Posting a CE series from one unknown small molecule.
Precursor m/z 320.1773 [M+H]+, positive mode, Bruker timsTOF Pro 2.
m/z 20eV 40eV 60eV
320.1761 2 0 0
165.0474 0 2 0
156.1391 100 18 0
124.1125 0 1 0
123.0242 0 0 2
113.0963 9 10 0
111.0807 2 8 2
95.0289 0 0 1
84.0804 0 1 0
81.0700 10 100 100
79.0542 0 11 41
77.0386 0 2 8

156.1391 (C9H18NO+) dominates at low energy and 81.0700 (C6H9+) at high energy.
1. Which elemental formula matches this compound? C17H22FN3O2
2. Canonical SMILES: COC1CCC(N(C)Cc2nnc(-c3ccc(F)cc3)o2)CC1
3. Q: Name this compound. N-{[5-(4-fluorophenyl)-1,3,4-oxadiazol-2-yl]methyl}-4-methoxy-N-methylcyclohexan-1-amine
